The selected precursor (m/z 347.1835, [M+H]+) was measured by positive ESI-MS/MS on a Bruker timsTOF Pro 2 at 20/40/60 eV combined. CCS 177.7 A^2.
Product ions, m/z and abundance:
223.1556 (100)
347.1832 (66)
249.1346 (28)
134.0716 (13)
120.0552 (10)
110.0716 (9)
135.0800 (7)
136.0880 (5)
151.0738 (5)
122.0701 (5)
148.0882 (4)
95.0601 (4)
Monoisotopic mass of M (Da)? 346.1753. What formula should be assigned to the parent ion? C16H23N6O3+. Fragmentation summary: 249.1346 C12H17N4O2+; 223.1556 C11H19N4O+; 148.0882 C8H10N3+; 136.0880 C7H10N3+; 134.0716 C7H8N3+; 122.0701 C6H8N3+; 120.0552 C6H6N3+; 110.0716 C5H8N3+. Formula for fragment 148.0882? C8H10N3+. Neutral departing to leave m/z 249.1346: C4H6N2O. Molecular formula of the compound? C16H22N6O3. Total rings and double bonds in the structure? 9. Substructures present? amide; methoxy; aniline nitrogen; pyrrolidine; pyrazole; pyrimidine. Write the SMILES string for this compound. COc1c(C(=O)NCC2CC(OC)CN2c2ccncn2)cnn1C. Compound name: 5-methoxy-N-{[(2R,4R)-4-methoxy-1-(pyrimidin-4-yl)pyrrolidin-2-yl]methyl}-1-methyl-1H-pyrazole-4-carboxamide.
